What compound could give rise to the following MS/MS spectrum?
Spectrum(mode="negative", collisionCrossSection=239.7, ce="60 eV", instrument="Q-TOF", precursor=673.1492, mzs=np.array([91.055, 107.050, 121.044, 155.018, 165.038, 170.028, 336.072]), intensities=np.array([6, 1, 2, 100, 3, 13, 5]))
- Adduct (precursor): [2M-H]-
- Mass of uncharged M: 337.0784
- Precursor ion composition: C32H31F2N2O8S2-
- Major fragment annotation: 170.028 C7H8NO2S-; 155.018 C7H7O2S-; 91.055 C7H7-
- Calculated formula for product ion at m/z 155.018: C7H7O2S-
- Give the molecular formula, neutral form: C16H16FNO4S
- Rings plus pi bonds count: 9
- Functional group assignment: carboxylic acid; sulfonamide; benzene ring; aryl fluoride
- Which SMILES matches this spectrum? Cc1ccc(S(=O)(=O)NC(Cc2ccc(F)cc2)C(=O)O)cc1
